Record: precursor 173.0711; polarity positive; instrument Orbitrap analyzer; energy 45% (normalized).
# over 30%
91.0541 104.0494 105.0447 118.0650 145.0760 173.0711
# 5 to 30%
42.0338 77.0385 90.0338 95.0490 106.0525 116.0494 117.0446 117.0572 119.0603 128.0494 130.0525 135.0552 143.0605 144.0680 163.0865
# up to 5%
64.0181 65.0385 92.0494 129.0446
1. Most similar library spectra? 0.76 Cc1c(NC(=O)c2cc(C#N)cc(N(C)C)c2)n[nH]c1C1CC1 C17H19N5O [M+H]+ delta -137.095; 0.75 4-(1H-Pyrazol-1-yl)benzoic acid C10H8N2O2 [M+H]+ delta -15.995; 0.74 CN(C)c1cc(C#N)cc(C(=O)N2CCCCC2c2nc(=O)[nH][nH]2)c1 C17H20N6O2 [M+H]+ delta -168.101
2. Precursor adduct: [M+H-H2O]+
3. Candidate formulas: C10H10N2O2 (+0.8 ppm)
4. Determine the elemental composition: C10H10N2O2
5. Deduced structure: Cc1cc(C)n2ccc(C(=O)O)c2n1
